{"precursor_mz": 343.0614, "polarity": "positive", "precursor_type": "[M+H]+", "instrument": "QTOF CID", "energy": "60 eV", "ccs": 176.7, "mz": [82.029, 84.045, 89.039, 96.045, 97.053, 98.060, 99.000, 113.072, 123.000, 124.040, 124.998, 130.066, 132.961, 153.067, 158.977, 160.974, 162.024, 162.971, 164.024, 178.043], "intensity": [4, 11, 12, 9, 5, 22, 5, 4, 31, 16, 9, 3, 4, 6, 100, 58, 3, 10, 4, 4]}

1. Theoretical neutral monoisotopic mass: 342.0538
2. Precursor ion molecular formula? C15H17Cl2N2O3+
3. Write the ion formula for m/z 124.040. C6H6NO2+
4. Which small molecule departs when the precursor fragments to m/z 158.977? C8H12N2O3
5. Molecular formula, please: C15H16Cl2N2O3
6. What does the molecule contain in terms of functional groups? amide; alcohol; benzene ring; aryl chloride
7. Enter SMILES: O=C(c1oc(C)nc1C)N(CCO)Cc1ccc(Cl)c(Cl)c1
8. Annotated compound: N-[(3,4-dichlorophenyl)methyl]-N-(2-hydroxyethyl)-2,4-dimethyl-1,3-oxazole-5-carboxamide
